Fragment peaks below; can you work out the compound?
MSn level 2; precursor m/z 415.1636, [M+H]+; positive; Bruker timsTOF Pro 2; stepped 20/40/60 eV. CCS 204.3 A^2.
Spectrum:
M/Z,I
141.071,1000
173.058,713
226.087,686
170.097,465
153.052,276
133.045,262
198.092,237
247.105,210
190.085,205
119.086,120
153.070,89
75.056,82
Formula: C23H21F3N2O2
Groups: amide; benzene ring; trifluoromethyl
Smiles: CC(NC(=O)CNC(=O)Cc1cccc2ccccc12)c1cccc(C(F)(F)F)c1
